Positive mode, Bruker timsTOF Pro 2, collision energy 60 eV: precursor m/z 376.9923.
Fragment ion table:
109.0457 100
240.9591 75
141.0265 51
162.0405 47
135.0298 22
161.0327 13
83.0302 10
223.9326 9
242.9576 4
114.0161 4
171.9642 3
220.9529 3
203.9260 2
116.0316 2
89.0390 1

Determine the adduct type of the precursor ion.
[M+H]+
Exact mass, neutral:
375.9834
Elemental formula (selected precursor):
C14H10BrF4N2O+
Fragment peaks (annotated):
162.0405 C6H5F3N2+
Can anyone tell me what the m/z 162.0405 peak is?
C6H5F3N2+
Which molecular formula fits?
C14H9BrF4N2O
Annotation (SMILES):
O=C(Cc1ccccc1F)Nc1ncc(C(F)(F)F)cc1Br
